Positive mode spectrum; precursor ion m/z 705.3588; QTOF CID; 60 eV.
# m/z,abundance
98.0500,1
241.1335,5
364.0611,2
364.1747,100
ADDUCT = [2M+Na]+
FORMULA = C18H23N5O2
PRECURSOR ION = C36H46N10NaO4+
GROUPS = amide; tertiary amine; benzene ring; piperazine
SMILES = O=C(CCn1cncn1)N1CCN(Cc2ccc3c(c2)CCO3)CC1
